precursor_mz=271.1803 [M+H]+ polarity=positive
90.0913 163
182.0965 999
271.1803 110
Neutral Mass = 270.1732
Candidate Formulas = C17H22N2O (-0.7 ppm), C7H20F2N8O (+0.8 ppm), C9H24ClFN6 (-1.8 ppm), C14H23FN2O2 (-4.9 ppm); 5 CHNOPSFCl formulas within 5 ppm
Formula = C17H22N2O
Fragments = 182.0965 C13H12N+, 90.0913 C4H12NO+
Smiles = CN(C)CCOC(C)(c1ccccc1)c1ccccn1
Name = UNII-WC177DTO9Q
Instrument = Orbitrap ID-X
Collision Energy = NCE 15%
